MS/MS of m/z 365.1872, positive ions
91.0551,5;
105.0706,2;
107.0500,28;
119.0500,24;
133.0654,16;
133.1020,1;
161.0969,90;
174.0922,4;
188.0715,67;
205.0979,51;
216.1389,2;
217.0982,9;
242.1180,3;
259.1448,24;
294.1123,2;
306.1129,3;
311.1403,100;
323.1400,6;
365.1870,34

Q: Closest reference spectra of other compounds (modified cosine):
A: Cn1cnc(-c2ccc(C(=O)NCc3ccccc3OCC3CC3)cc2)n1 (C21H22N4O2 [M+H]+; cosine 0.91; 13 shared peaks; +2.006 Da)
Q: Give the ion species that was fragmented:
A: [M+H]+
Q: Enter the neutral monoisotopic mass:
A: 364.1787
Q: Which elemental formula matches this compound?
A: C22H24N2O3
Q: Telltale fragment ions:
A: 91.0551 = benzyl/tropylium
Q: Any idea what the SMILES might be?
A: c1ccc(OCC2CC2)c(CNC(=O)c2ccc3c(c2)NC(=O)C3(C)C)c1
Q: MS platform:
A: Bruker timsTOF Pro 2
Q: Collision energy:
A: 20 eV
Q: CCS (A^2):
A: 198.5
